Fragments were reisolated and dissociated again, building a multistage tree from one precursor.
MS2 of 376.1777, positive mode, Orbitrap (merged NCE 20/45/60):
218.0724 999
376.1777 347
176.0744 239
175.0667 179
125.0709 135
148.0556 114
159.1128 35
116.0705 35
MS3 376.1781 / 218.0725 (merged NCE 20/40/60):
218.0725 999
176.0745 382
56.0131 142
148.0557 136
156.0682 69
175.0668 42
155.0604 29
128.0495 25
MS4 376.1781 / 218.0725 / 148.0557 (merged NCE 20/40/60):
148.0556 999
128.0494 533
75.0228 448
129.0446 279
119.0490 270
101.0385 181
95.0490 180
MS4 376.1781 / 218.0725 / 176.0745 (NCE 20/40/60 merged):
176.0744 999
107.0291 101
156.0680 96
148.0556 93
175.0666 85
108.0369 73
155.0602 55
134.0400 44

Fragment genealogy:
C18H23FN5O3+, minus C7H14N2O2 gives C11H9FN3O+, minus CNO gives C10H9FN2+
adduct	[M+H]+
formula	C18H22FN5O3
smiles	COCC(=O)N1CCN(C(=O)NCc2ccc(-n3ccnc3)c(F)c2)CC1
name	N-{[3-fluoro-4-(1H-imidazol-1-yl)phenyl]methyl}-4-(2-methoxyacetyl)piperazine-1-carboxamide
